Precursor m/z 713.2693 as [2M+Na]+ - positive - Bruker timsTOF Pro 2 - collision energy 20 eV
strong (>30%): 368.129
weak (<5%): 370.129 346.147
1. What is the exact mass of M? 345.1399
2. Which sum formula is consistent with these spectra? C19H23NO3S
3. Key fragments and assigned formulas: 368.129 C19H23NNaO3S+
4. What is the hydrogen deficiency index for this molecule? 9
